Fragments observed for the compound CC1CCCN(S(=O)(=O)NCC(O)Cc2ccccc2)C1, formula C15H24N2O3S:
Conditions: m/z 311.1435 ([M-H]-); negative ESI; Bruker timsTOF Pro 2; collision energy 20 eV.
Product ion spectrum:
strong (>30%): 219.081 293.134 311.144
medium (5-30%): 162.060
weak (<5%): 91.056 177.071
